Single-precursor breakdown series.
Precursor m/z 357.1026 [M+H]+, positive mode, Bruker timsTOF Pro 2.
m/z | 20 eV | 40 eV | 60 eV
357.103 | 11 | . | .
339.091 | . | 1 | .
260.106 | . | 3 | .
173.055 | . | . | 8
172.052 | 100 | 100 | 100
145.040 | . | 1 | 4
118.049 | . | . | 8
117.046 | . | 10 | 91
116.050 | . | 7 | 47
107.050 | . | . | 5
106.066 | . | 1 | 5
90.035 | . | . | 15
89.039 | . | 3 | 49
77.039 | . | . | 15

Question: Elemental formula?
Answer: C17H16N4O3S
Question: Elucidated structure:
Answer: Cc1ccc(S(C)(=O)=O)cc1NC(=O)c1cnn(-c2ccccc2)n1
Question: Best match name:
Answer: N-(5-methanesulfonyl-2-methylphenyl)-2-phenyl-2H-1,2,3-triazole-4-carboxamide
